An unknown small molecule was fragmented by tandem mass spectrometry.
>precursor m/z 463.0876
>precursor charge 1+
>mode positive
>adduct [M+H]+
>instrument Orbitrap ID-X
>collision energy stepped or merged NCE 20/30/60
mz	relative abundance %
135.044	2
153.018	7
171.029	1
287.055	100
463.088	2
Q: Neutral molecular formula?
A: C21H18O12
Q: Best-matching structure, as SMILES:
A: O=C(O)C1OC(Oc2cc(O)c3c(=O)cc(-c4ccc(O)c(O)c4)oc3c2)C(O)C(O)C1O
Q: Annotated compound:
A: Luteolin-7-glucuronide
Q: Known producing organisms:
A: Cynara cardunculus, Sonchus arvensis, Tanacetum parthenium, Origanum vulgare and 72 more
